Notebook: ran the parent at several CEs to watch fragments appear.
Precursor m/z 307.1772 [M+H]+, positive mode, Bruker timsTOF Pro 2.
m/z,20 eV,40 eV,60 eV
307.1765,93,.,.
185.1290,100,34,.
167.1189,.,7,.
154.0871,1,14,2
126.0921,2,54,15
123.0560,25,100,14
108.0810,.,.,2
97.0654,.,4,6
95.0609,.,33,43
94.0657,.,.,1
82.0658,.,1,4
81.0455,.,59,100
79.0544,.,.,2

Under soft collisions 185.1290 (C9H17N2O2+) leads; under hard collisions 81.0455 (C4H5N2+) leads.
Question: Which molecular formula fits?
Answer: C15H22N4O3
Question: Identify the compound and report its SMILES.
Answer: C12COCCC1(C(=O)NC)CN(C(=O)CCc1c[nH]cn1)C2
